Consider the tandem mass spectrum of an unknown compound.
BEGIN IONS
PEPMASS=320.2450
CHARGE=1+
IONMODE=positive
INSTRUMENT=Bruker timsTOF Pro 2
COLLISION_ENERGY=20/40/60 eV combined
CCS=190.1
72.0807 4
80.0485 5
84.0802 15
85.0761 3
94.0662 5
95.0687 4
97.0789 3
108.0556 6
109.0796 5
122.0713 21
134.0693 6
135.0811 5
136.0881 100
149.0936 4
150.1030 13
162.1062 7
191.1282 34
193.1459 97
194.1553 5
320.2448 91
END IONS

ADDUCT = [M+H]+
PRECURSOR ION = C17H30N5O+
FRAGMENTS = 193.1459 C10H17N4+; 191.1282 C10H15N4+; 150.1030 C8H12N3+; 136.0881 C7H10N3+; 134.0693 C7H8N3+; 122.0713 C6H8N3+; 108.0556 C5H6N3+; 84.0802 C5H10N+
FORMULA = C17H29N5O
RDBE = 6
SMILES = CC1CN(Cc2cnc(N3CCN(C)CC3)nc2)C(C)(C)CO1
NAME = 2,5,5-trimethyl-4-{[2-(4-methylpiperazin-1-yl)pyrimidin-5-yl]methyl}morpholine
